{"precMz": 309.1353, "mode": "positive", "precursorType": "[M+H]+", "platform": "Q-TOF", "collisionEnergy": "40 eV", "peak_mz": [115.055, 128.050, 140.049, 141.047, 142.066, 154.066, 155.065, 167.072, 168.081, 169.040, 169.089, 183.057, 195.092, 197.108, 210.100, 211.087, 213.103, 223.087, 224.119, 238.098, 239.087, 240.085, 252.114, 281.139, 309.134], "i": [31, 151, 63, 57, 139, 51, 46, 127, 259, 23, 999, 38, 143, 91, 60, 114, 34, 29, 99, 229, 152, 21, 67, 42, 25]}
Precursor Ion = C17H17N4O2+
Fragments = 238.098 C14H12N3O+, 169.089 C12H11N+, 168.081 C12H10N+
Formula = C17H16N4O2
Name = 2-[5-(2-cyclopropylquinolin-4-yl)-1,2,4-oxadiazol-3-yl]-N-methylacetamide
Smiles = c1(-c2nc(CC(=O)NC)no2)cc(C2CC2)nc2ccccc12
